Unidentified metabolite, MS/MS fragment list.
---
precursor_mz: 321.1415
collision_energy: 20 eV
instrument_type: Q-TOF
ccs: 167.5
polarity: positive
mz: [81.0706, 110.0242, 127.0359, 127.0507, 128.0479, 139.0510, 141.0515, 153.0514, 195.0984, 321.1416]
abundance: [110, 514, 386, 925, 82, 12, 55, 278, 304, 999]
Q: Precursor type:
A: [M+H]+
Q: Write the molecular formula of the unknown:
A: C17H18F2N2O2
Q: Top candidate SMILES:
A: Cc1ocnc1C(=O)NCC1(c2cccc(F)c2F)CCCC1
